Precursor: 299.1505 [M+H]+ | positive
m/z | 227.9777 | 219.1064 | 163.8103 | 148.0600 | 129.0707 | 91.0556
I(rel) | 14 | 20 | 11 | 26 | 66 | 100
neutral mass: 298.1430
formula: C16H18N4O2
precursor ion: C16H19N4O2+
fragments: 129.0707 C10H9+; 91.0556 C7H7+
diagnostic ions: 91.0556 = benzyl/tropylium
smiles: C(O)CCC(Nc1ncnc2onc(C)c12)c1ccccc1
name: 4-({3-methyl-[1,2]oxazolo[5,4-d]pyrimidin-4-yl}amino)-4-phenylbutan-1-ol
instrument: Bruker timsTOF Pro 2
collision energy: 60 eV
ccs: 245.1
